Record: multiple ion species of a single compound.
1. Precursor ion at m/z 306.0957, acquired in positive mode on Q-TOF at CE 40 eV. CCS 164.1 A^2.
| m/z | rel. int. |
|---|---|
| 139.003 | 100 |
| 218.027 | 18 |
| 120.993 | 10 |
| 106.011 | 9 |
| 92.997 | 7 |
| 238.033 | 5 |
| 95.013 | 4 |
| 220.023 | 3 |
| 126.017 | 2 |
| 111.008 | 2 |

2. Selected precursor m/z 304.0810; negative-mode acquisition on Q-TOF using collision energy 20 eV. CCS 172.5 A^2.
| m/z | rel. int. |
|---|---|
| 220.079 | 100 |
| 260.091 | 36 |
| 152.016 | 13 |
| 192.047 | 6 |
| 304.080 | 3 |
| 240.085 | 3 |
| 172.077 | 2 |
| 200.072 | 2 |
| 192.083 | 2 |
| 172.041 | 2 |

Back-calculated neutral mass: 305.0884 from 306.0957 as [M+H]+; 305.0883 from 304.0810 as [M-H]-.
Q: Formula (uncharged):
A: C13H14F3NO4
Q: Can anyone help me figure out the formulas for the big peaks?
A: from the [M-H]- precursor, 260.091 C12H13F3NO2-
Q: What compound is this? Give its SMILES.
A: C(N(CC1CCC1)C(=O)c1cc(C(=O)O)co1)C(F)(F)F
